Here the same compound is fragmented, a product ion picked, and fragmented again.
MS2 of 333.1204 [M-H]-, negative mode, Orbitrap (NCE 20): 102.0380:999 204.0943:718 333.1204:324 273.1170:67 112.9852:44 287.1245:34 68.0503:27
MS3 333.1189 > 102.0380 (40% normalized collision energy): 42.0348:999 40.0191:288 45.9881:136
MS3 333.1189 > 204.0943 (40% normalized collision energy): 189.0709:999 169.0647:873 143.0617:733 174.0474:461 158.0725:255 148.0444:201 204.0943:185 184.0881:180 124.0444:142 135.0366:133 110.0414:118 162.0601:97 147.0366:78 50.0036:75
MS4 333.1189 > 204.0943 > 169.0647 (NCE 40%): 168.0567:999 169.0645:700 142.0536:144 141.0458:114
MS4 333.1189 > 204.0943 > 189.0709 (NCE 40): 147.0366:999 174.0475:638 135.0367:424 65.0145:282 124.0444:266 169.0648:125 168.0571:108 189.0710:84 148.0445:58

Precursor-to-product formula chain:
C16H18FN4OS- -(C12H10FN3O)-> C4H8NS-
C16H18FN4OS- -(C5H7NOS)-> C11H11FN3- -(CH4F)-> C10H7N3-
C16H18FN4OS- -(C5H7NOS)-> C11H11FN3- -(CH3)-> C10H8FN3-
FORMULA	C16H19FN4OS
SMILES	Cc1cc(C)n(-c2ccc(NC(=O)N3CCSCC3)cc2F)n1
